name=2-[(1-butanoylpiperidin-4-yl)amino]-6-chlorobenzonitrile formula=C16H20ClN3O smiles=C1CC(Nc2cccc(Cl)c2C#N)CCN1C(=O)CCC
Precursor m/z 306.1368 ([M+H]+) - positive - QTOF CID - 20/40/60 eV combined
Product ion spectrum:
84.082 100 C5H10N+
154.123 37 C9H16NO+
236.095 27 C12H15ClN3+
306.138 19 C16H21ClN3O+
